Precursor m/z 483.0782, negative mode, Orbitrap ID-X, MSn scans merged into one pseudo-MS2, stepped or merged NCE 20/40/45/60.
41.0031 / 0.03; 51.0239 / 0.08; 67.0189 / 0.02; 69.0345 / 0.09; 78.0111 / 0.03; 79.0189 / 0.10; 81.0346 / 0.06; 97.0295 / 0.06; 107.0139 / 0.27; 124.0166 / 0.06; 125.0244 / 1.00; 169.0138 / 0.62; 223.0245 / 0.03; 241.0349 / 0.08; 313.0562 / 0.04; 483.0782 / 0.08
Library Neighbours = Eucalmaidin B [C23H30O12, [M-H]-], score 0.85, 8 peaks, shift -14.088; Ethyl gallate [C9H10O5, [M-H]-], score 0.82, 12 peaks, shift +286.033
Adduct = [M-H]-
Candidate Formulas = C13H19F2N8O6PS (+0.2 ppm), C20H20O14 (+0.4 ppm), C28H21ClN2S2 (+4.1 ppm), C22H26ClO6PS (-4.4 ppm); 253 CHNOPSFCl formulas within 5 ppm
Formula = C20H20O14
Precursor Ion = C20H19O14-
Diagnostic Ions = 169.0138 = gallate
Class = Benzenoids / Benzene and substituted derivatives
Np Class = Shikimates and Phenylpropanoids; Phenolic acids (C6-C1)
Smiles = O=C(OCC1OC(O)C(O)(COC(=O)c2cc(O)c(O)c(O)c2)C1O)c1cc(O)c(O)c(O)c1
Name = Hamamelitannin
